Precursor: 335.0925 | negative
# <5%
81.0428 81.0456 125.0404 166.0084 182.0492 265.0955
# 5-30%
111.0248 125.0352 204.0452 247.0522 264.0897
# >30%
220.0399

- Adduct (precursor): [M-H]-
- MONOISOTOPIC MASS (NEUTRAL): 336.0989
- Which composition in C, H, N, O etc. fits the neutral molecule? C15H17ClN4O3
- Groups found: carboxylic acid; amide; tertiary amine; benzene ring; pyrazole; aryl chloride
- Give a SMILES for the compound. CN(C)Cc1ccc(NC(=O)c2cc(C(=O)O)nn2C)cc1Cl
- What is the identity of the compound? 5-({3-chloro-4-[(dimethylamino)methyl]phenyl}carbamoyl)-1-methyl-1H-pyrazole-3-carboxylic acid
- Instrument: Bruker timsTOF Pro 2
- Collision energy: 40 eV
- CCS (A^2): 205.3
